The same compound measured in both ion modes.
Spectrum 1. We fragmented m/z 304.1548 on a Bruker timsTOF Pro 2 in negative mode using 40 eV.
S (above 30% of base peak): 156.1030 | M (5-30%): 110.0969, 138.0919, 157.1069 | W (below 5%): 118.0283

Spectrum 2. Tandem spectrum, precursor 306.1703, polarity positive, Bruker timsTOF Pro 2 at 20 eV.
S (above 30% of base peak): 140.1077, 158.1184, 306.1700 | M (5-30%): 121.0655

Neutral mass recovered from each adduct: 305.1621 from 304.1548 as [M-H]-, 305.1630 from 306.1703 as [M+H]+.
Molecular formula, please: C17H23NO4
Fragmentation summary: from the [M-H]- precursor, 156.1030 C8H14NO2-; 138.0919 C8H12NO-; 110.0969 C7H12N-
Assigned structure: COc1ccc(CC(=O)N2CCCCC2CCC(=O)O)cc1
